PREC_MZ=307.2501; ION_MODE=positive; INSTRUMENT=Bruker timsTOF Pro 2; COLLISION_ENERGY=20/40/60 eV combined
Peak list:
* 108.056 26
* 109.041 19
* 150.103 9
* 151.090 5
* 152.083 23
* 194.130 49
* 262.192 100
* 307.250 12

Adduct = [M+H]+
Neutral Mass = 306.2420
Fragments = 262.192 C15H24N3O+; 194.130 C10H16N3O+; 109.041 C5H5N2O+
Formula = C17H30N4O
Groups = amide; tertiary amine; pyrazole
Smiles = Cc1cc(C(=O)N(CCN(C)C)C2CCCC2)nn1C(C)C
